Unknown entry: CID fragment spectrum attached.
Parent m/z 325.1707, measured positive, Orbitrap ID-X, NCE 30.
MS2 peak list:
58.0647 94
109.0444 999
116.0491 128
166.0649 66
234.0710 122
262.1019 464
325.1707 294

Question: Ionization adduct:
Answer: [M+H]+
Question: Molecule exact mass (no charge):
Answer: 324.1638
Question: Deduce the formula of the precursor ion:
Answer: C20H22FN2O+
Question: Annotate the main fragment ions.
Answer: 262.1019 C18H13FN+, 234.0710 C16H9FN+, 166.0649 C12H8N+, 116.0491 C8H6N+, 109.0444 C7H6F+, 58.0647 C3H8N+
Question: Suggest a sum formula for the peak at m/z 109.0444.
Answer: C7H6F+
Question: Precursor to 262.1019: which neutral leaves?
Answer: C2H9NO
Question: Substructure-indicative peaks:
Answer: 109.0444 = fluorobenzyl; 58.0647 = dimethyliminium
Question: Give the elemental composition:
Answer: C20H21FN2O
Question: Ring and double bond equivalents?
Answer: 11
Question: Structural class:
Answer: Benzene and substituted derivatives / Phenylbutylamines
Question: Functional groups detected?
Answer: tertiary amine; nitrile; benzene ring; aryl fluoride
Question: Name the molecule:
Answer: Escitalopram
Question: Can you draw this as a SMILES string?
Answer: CN(C)CCCC1(c2ccc(F)cc2)OCc2cc(C#N)ccc21
